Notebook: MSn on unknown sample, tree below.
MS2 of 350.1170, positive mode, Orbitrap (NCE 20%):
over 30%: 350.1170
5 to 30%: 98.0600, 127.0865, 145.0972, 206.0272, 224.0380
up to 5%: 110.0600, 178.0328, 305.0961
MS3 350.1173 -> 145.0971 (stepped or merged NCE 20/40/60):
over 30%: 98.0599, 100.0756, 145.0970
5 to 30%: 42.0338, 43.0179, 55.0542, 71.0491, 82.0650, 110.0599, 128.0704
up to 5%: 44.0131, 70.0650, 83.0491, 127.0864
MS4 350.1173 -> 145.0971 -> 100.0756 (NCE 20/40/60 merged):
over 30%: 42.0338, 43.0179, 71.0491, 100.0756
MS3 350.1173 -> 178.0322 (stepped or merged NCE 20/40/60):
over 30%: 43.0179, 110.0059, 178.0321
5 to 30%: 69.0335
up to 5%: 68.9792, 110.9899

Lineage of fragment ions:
C16H20N3O4S+ -(C10H7NO2S)-> C6H13N2O2+ -(CH3NO)-> C5H10NO+
C16H20N3O4S+ -(C7H12N2O3)-> C9H8NOS+
State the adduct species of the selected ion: [M+H]+. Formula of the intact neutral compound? C16H19N3O4S. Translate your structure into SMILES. Cc1oc(-c2cccs2)nc1CC(=O)N1CCC(O)(C(N)=O)CC1.
